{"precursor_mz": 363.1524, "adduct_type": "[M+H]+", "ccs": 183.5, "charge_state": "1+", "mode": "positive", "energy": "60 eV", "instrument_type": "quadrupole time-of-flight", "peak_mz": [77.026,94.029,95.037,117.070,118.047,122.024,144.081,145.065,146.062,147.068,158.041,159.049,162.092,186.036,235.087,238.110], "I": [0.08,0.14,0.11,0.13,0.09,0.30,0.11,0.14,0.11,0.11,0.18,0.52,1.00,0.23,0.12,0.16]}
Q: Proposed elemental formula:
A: C19H20F2N2O3
Q: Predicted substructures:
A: amide; methoxy; benzene ring; pyridine
Q: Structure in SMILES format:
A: FC(F)COc1ccc(C(=O)N2CCCc3c(C)ccc(OC)c32)cn1
